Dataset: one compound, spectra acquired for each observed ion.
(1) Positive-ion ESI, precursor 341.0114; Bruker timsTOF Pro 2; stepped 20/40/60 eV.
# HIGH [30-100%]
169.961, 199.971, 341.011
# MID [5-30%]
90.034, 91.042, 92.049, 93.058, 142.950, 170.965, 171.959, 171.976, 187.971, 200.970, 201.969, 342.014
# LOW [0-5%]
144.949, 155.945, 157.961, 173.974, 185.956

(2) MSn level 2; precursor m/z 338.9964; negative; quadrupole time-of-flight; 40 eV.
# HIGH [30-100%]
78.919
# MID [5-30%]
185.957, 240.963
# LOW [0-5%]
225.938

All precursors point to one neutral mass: 340.0041 from 341.0114 as [M+H]+; 340.0037 from 338.9964 as [M-H]-.
Formula: C11H12BrF3N2O2
Fragments: from the [M+H]+ precursor, 171.976 C6H7BrN+, 93.058 C6H7N+, 91.042 C6H5N+
Smiles: COc1ncc(Br)cc1CNC(=O)C(C)C(F)(F)F
